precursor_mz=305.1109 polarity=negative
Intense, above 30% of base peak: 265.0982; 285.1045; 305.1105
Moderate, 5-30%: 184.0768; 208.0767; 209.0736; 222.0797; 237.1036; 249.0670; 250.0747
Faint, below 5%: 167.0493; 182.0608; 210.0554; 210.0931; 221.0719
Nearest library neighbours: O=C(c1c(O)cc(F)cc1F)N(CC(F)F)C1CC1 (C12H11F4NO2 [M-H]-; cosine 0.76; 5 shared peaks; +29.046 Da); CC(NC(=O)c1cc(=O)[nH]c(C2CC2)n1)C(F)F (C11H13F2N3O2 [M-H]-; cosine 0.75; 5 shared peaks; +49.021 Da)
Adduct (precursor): [M-H]-
Exact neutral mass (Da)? 306.1180
Anyone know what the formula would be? C16H16F2N2O2
Can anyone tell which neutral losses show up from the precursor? FH (hydrogen fluoride) to 285.1045
Which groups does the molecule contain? amide, benzene ring, pyridine
What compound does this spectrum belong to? N-(2,2-difluoroethyl)-N,6-dimethyl-2-oxo-5-phenyl-1,2-dihydropyridine-3-carboxamide
Structure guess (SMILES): Cc1[nH]c(=O)c(C(=O)N(C)CC(F)F)cc1-c1ccccc1
Instrument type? Bruker timsTOF Pro 2
CE: stepped 20/40/60 eV
CCS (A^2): 172.5
